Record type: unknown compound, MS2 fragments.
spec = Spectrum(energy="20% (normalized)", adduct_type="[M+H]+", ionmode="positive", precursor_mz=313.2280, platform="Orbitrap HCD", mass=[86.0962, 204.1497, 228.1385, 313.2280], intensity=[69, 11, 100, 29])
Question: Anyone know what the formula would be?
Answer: C20H28N2O
Question: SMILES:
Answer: CCCCc1ccc2[nH]c(C)c(CN3CCCCC3)c(=O)c2c1
Question: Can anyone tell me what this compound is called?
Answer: 6-butyl-2-methyl-3-(1-piperidinylmethyl)-4-quinolinol
